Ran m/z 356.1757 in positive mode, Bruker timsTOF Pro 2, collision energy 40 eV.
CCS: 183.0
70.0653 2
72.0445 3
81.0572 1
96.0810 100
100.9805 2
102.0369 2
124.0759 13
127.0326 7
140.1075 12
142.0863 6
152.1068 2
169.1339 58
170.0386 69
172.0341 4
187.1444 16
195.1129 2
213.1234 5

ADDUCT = [M+H]+
NEUTRAL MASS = 355.1678
FORMULA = C15H25N5O3S
RDBE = 6
GROUPS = amide, alcohol, urea, piperidine
SMILES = CCCc1nnc(NC(=O)N2CCCC(O)(CC(=O)N(C)C)C2)s1
